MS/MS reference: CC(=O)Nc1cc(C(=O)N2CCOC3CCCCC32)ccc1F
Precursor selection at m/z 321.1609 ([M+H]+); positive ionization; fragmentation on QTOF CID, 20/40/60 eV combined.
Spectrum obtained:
83.0300 29
90.0348 58
110.0408 341 C6H5FN+
124.1127 26 C8H14N+
138.0357 158 C7H5FNO+
152.0516 69 C8H7FNO+
180.0465 999 C9H7FNO2+
223.0880 41 C11H12FN2O2+
224.0734 145 C11H11FNO3+
321.1617 524 C17H22FN2O3+
